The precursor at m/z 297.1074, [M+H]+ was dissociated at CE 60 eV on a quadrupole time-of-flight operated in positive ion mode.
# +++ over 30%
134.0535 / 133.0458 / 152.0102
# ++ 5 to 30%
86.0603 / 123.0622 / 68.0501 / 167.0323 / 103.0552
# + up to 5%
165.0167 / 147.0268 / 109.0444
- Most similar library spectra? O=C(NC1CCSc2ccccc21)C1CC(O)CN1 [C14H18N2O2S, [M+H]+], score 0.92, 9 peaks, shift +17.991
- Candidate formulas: C14H17FN2O2S (+2.2 ppm), C12H22FO3PS (-3.4 ppm), C9H17F5N2OS (+6.6 ppm), C7H17F4N4O2P (-8.1 ppm); 39 CHNOPSFCl formulas within 10 ppm
- Suggest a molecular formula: C14H17FN2O2S
- Annotate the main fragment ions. 167.0323 C9H8FS+, 134.0535 C9H7F+, 133.0458 C9H6F+, 86.0603 C4H8NO+, 68.0501 C4H6N+
- Write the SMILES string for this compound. O=C(NC1CCSc2c(F)cccc21)C1CC(O)CN1
